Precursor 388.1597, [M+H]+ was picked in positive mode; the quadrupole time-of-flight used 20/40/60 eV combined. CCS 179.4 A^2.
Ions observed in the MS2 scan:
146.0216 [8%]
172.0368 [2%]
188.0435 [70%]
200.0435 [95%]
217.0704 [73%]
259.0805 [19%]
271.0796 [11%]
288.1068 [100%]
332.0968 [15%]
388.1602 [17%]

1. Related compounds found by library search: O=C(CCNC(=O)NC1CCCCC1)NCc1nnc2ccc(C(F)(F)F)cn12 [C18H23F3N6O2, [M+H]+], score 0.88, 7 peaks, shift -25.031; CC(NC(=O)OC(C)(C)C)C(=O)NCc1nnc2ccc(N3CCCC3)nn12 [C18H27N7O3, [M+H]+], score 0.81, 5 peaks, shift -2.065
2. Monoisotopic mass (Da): 387.1518
3. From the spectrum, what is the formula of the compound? C16H20F3N5O3
4. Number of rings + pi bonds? 8
5. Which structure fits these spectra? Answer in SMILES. C(=O)(NCCC(=O)NCc1nnc2ccc(C(F)(F)F)cn12)OC(C)(C)C
